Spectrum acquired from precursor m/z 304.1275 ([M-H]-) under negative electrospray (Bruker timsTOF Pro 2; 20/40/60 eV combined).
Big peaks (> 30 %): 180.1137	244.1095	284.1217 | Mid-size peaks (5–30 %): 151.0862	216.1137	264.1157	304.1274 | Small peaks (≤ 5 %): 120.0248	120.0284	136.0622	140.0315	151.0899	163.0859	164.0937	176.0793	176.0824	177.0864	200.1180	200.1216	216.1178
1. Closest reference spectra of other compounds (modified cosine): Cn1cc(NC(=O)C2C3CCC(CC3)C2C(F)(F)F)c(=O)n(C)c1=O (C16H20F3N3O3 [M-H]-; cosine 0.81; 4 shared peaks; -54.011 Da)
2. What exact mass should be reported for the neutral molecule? 305.1351
3. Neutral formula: C13H18F3N3O2
4. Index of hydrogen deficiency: 5
5. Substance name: N-[(5,6-diethyl-3-oxo-2,3-dihydropyridazin-4-yl)methyl]-3,3,3-trifluoro-2-methylpropanamide
6. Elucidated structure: CCc1n[nH]c(=O)c(CNC(=O)C(C)C(F)(F)F)c1CC
